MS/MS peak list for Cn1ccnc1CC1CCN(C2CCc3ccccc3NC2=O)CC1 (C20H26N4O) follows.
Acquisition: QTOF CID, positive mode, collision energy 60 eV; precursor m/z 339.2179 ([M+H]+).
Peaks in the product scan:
95.0608 / 45% | 96.0688 / 50% | 106.0657 / 23% | 109.0767 / 36% | 132.0815 / 40% | 133.0774 / 18% | 135.0922 / 22% | 163.1236 / 100%
CCS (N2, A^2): 179.9
